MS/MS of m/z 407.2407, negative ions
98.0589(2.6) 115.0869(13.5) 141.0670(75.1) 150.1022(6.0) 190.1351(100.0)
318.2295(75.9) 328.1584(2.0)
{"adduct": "[M+HCOO]-", "formula": "C18H30N6O2", "groups": "amide, urea, piperidine", "smiles": "CCCC(NC(N)=O)C(=O)N1CCCC(c2nnc3n2CCCCC3)C1", "name": "[(2R)-1-oxo-1-(3-{5H,6H,7H,8H,9H-[1,2,4]triazolo[4,3-a]azepin-3-yl}piperidin-1-yl)pentan-2-yl]urea", "instrument": "Bruker timsTOF Pro 2", "collision_energy": "40 eV", "ccs": "199.4"}
